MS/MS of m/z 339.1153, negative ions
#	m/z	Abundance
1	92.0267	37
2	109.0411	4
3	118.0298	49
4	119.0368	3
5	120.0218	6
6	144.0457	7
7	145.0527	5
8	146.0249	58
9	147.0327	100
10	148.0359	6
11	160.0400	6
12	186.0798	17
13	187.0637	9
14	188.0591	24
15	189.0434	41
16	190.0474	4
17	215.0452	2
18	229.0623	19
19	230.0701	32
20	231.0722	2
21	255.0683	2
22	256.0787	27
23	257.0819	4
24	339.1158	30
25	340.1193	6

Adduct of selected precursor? [M-H]-. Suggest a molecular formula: C19H17FN2O3. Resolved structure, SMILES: C(=O)(Nc1c(C)noc1C)c1cccc(OCc2ccc(F)cc2)c1. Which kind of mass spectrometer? Bruker timsTOF Pro 2. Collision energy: 20/40/60 eV combined. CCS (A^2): 188.6.
